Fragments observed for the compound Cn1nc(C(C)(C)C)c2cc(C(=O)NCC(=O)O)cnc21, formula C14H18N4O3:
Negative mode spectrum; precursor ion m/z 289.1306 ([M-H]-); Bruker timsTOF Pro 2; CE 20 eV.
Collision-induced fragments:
188.1193 [100]
243.1253 [7]
245.1406 [98]
289.1313 [92]
CCS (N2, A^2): 181.2
